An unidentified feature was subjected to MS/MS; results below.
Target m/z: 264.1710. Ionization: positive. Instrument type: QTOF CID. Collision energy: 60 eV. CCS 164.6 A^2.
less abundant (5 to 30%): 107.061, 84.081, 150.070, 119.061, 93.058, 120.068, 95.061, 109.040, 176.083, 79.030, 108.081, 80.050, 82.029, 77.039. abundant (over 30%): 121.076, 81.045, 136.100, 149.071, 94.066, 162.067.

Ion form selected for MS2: [M+H]+
Formula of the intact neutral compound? C14H21N3O2
Report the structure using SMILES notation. COCC1CCN1C(=O)c1cnc(C(C)(C)C)nc1
